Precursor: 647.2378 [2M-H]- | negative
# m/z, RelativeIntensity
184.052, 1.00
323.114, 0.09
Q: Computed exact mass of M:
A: 324.1222
Q: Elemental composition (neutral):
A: C17H16N4O3
Q: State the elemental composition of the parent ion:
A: C34H31N8O6-
Q: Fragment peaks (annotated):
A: 323.114 C17H15N4O3-, 184.052 C10H6N3O-
Q: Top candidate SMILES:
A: c1(-c2noc(C3CC(=O)N(CC)C3)n2)cccc2ncc(O)cc12
Q: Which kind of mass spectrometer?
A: Bruker timsTOF Pro 2
Q: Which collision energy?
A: 40 eV
Q: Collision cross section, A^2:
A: 239.3
